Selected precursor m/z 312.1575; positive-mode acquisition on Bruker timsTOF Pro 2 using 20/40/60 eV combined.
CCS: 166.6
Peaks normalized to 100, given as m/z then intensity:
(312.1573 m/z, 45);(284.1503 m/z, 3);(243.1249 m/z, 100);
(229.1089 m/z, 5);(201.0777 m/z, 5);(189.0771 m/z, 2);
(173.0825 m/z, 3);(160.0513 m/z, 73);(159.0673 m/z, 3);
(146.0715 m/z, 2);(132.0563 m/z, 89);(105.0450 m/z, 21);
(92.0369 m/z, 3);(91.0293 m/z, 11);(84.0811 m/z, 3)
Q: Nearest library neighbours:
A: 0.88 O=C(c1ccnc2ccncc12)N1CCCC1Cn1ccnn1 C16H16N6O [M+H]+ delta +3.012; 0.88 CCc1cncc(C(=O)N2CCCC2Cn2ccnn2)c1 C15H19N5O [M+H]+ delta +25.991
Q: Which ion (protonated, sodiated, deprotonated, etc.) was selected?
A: [M+H]+
Q: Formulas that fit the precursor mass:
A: C12H26NO6P (+1.4 ppm), C14H21F4NO2 (-2.0 ppm), C15H17N7O (+2.5 ppm), C14H22ClN5O (-3.4 ppm); 32 CHNOPSFCl formulas within 10 ppm
Q: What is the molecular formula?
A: C15H17N7O
Q: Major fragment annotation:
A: 243.1249 C13H15N4O+; 229.1089 C12H13N4O+; 201.0777 C10H9N4O+; 160.0513 C8H6N3O+; 132.0563 C7H6N3+; 105.0450 C6H5N2+; 91.0293 C5H3N2+; 84.0811 C5H10N+
Q: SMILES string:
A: Cc1nc2c(C(=O)N3CCCC3Cn3ccnn3)ccnc2[nH]1
